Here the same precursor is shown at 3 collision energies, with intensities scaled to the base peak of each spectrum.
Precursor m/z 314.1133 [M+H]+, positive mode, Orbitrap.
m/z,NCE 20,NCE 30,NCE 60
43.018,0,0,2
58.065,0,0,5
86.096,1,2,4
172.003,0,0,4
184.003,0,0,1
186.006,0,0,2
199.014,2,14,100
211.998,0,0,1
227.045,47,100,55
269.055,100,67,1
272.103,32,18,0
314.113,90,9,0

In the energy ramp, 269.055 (C12H11F2N2OS+) starts as the base peak and 199.014 (C8H5F2N2S+) ends as it.
Q: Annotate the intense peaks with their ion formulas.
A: 272.103 C12H16F2N3S+; 269.055 C12H11F2N2OS+; 227.045 C10H9F2N2S+; 199.014 C8H5F2N2S+
Q: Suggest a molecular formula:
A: C14H17F2N3OS
Q: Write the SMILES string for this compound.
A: Fc1cc(F)cc2sc(N(CCCN(C)C)C(C)=O)nc12
